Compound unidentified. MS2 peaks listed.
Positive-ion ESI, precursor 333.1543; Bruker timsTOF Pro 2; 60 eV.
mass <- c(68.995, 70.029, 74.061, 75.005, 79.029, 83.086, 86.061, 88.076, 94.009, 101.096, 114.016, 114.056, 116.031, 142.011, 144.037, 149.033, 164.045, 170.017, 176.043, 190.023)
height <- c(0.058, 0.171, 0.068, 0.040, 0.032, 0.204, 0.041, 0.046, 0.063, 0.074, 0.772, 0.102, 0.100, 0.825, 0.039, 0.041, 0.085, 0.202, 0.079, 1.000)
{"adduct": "[M+H]+", "fragments": "190.023 C6H3F3N3O+, 164.045 C7H6N3O2+, 114.056 C5H8NO2+, 101.096 C6H13O+, 83.086 C6H11+, 74.061 C3H8NO+, 70.029 C3H4NO+, 68.995 CF3+", "formula": "C14H19F3N4O2", "smiles": "CC(C)(C)C1CN(C(=O)Nc2ccc(C(F)(F)F)nn2)CCO1"}
